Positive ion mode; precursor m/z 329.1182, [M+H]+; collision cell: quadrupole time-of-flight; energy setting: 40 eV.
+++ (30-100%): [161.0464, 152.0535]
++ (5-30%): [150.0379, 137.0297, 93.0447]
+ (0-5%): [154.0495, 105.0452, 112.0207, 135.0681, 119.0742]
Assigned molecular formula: C15H16N6OS
Give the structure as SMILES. Cc1csc(C(NC(=O)Nc2nnc3ccccn23)C2CC2)n1
